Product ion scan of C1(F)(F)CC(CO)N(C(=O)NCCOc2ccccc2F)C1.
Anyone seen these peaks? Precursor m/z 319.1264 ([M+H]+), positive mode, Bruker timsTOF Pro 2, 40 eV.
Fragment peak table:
	73.045 [0.04] (C4H6F+)
	74.041 [0.06] (C3H5FN+)
	80.050 [0.11]
	81.034 [0.12] (C5H5O+)
	100.056 [0.23] (C5H7FN+)
	101.041 [0.03] (C5H6FO+)
	118.067 [0.09] (C5H9FNO+)
	120.062 [1.00] (C5H8F2N+)
	121.046 [0.03] (C5H7F2O+)
	138.073 [0.80] (C5H10F2NO+)
	139.055 [0.02] (C8H8FO+)
	207.095 [0.13] (C8H13F2N2O2+)
CCS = 167.1
